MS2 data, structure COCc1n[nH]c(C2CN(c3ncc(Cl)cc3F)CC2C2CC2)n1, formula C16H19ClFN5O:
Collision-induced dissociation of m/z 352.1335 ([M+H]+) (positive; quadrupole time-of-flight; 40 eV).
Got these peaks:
30-100%: m/z 197.0281; 159.0125; 162.1029; 239.0751
5-30%: m/z 134.0719; 133.0639; 147.0797; 91.0548; 209.0285; 147.0124; 211.0435; 79.0551; 77.0395; 174.1032; 237.0585; 266.0860
